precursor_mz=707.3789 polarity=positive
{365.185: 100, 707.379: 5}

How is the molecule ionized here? [2M+Na]+
Mass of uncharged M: 342.1943
From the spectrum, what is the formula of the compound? C20H26N2O3
MS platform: Bruker timsTOF Pro 2
Which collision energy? stepped 20/40/60 eV
Collision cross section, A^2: 254.6
